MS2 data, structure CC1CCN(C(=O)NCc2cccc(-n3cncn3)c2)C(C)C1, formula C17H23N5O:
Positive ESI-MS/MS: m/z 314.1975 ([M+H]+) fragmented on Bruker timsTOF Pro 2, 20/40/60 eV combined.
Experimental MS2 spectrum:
# S, above 30% of base peak
114.1280 [C7H16N+]
# M, 5-30%
158.0715 [C9H8N3+] 201.0770 [C10H9N4O+] 314.1974 [C17H24N5O+]
# W, below 5%
77.0387 [C6H5+] 89.0388 [C7H5+] 97.1015 [C7H13+] 104.0498 [C7H6N+] 131.0609 [C8H7N2+] 140.1073 [C8H14NO+]
Ion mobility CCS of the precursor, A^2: 178.1
